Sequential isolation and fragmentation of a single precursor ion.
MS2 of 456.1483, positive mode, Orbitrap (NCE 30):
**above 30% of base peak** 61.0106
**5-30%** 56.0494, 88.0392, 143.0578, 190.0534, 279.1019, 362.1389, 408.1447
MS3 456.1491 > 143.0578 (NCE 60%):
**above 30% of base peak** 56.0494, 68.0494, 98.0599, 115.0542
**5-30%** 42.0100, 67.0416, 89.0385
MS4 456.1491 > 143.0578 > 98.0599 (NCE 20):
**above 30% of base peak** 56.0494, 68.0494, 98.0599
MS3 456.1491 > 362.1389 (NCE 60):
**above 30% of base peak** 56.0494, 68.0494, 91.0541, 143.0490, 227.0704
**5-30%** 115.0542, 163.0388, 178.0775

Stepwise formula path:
C24H26NO6S+ -(C18H17O3S)-> C6H9NO3+ -(CHO2)-> C5H8NO+
C24H26NO6S+ -(C2H6O2S)-> C22H20NO4+
Precursor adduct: [M+H]+
What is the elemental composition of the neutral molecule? C24H25NO6S
Write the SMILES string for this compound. CSCCC(NC(=O)COc1ccc2c(C)c(Cc3ccccc3)c(=O)oc2c1)C(=O)O
What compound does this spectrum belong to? EiM07-17099
